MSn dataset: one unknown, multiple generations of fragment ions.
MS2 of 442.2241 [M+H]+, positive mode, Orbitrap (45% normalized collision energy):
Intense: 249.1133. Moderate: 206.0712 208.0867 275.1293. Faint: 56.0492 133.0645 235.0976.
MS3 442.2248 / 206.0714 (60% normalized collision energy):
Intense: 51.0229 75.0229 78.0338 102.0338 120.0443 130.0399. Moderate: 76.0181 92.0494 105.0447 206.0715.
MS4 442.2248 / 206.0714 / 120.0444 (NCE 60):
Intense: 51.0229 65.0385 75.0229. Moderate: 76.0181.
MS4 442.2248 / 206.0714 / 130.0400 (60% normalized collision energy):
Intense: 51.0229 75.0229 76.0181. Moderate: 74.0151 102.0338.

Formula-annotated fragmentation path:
C26H28N5O2+, minus C13H20N2O2 gives C13H8N3+
formula	C26H27N5O2
smiles	C1CN(c2nc(-c3cccnc3)nc3ccccc23)CCN1CC(O)COc1ccccc1
